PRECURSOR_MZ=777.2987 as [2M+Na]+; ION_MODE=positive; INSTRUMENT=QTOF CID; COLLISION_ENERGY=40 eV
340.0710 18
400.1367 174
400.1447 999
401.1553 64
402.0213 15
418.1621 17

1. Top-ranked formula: C22H20FN3O2
